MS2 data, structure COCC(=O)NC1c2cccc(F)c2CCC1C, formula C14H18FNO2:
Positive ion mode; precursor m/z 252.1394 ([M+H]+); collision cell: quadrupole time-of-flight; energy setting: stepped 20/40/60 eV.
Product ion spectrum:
163.092 100 C11H12F+
109.045 37 C7H6F+
135.061 31 C9H8F+
90.056 16 C3H8NO2+
133.045 16 C9H6F+
123.061 14 C8H8F+
115.055 13 C9H7+
148.069 10 C10H9F+
147.061 8 C10H8F+
146.053 5 C10H7F+
103.055 5 C8H7+
128.062 4 C10H8+
83.030 4
161.077 3 C11H10F+
121.045 3 C8H6F+
77.039 2
CCS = 234.0
